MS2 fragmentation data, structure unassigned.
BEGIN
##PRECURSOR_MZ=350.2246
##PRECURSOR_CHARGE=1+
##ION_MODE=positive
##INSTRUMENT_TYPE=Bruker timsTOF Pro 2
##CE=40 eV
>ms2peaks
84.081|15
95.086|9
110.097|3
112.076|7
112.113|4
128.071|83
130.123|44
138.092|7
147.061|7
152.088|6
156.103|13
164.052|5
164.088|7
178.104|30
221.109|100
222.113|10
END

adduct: [M+H]+
neutral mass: 349.2166
fragments: 221.109 C12H14FN2O+; 178.104 C11H13FN+; 156.103 C8H14NO2+; 147.061 C10H8F+; 130.123 C7H16NO+; 128.071 C6H10NO2+; 95.086 C7H11+; 84.081 C5H10N+
formula: C19H28FN3O2
rdbe: 7
groups: alcohol; tertiary amine; urea; benzene ring; piperidine; pyrrolidine; aryl fluoride
smiles: Fc1ccc(C2C(NC(=O)N3CCCCC3CCO)CCN2C)cc1
